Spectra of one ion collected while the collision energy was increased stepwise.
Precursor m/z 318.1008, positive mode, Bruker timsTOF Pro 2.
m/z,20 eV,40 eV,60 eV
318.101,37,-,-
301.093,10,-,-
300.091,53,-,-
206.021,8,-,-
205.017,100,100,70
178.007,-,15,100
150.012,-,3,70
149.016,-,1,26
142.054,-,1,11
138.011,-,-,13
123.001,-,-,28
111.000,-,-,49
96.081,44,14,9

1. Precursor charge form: [M+H]+
2. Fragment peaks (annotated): 300.091 C16H15ClN3O+, 205.017 C10H6ClN2O+, 111.000 C6H4Cl+, 96.081 C6H10N+
3. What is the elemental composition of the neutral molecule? C16H16ClN3O2
4. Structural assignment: O=C(c1c[nH]nc1-c1cccc(Cl)c1)N1CC(O)C2(CC2)C1
